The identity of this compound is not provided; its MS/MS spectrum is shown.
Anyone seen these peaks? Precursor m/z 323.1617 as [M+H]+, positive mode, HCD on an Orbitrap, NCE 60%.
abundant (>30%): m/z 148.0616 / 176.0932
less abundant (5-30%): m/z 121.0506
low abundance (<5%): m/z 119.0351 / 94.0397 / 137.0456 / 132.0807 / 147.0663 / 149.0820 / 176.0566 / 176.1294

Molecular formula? C17H18N6O. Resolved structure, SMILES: CCn1cnc2c(NCC(=O)N3CCc4ccccc43)ncnc21.
